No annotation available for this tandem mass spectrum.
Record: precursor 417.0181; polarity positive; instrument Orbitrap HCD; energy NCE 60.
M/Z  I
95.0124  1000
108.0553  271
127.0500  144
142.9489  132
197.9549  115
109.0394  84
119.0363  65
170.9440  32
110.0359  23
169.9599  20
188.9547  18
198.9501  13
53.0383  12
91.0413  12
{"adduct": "[M+H]+", "precursor_ion": "C17H14BrN4O4+", "fragments": "197.9549 C7H5BrNO+; 142.9489 C5H4Br+; 109.0394 C5H5N2O+; 108.0553 C5H6N3+; 95.0124 C5H3O2+", "formula": "C17H13BrN4O4", "smiles": "Cc1cc(C(=O)NN=Cc2cc(Br)ccc2OC(=O)c2ccco2)n[nH]1"}
